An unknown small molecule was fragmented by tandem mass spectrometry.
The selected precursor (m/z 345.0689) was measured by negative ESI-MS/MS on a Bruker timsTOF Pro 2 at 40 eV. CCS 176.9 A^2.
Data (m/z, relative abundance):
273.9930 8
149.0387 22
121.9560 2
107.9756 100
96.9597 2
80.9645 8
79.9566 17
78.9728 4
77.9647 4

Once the [M-H]- adduct is accounted for, M = 345.0689 + 1.0073 = 346.0762 Da.
Neutral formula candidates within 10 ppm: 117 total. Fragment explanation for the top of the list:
C10H20FN2O6PS -0.6 ppm, 95%
C9H16F2N4O6S +0.9 ppm, 95%
C12H18N4O4S2 -2.2 ppm, 95%
C14H19ClN2O4S +2.2 ppm, 100%
C13H19N2O5PS +2.7 ppm, 100%
Tie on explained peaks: C14H19ClN2O4S vs C13H19N2O5PS. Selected C14H19ClN2O4S at +2.2 ppm, RDBE 6.
Consistent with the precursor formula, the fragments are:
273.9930 C10H9ClNO4S-, loss of pyrrolidine (C4H9N)
149.0387 C4H9N2O2S-, loss of C10H9ClO2
79.9566 O3S-, loss of C14H18ClN2O
78.9728 HNO2S-, loss of C14H17ClNO2
77.9647 NO2S-, loss of C14H18ClNO2
Fragment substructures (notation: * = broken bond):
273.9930 *S(=O)(=O)NCC(Cc1ccccc1Cl)C(=O)O
149.0387 *NS(=O)(=O)N1CCCC1
78.9728 *NS(*)(=O)=O
77.9647 *NS(*)(=O)=O
Taken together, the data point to 2-[(2-chlorophenyl)methyl]-3-[(pyrrolidine-1-sulfonyl)amino]propanoic acid (C14H19ClN2O4S; O=C(O)C(CNS(=O)(=O)N1CCCC1)Cc1ccccc1Cl).
